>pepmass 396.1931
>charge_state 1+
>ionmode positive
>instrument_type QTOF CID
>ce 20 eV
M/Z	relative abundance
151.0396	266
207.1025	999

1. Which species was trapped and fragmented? [M+H]+
2. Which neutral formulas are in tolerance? C22H25N3O4 (+3.3 ppm), C15H30FN5O2S2 (+8.4 ppm), C22H28F3NS (-9.2 ppm), C20H24F3N3O2 (+9.5 ppm); 82 CHNOPSFCl formulas within 10 ppm
3. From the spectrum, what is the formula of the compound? C22H25N3O4
4. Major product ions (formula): 207.1025 C12H15O3+; 151.0396 C8H7O3+
5. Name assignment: 3-methoxy-N-{[5-(2-methylphenyl)-1,2,4-oxadiazol-3-yl]methyl}-4-(2-methylpropoxy)benzamide
6. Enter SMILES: COc1cc(C(=O)NCc2noc(-c3ccccc3C)n2)ccc1OCC(C)C
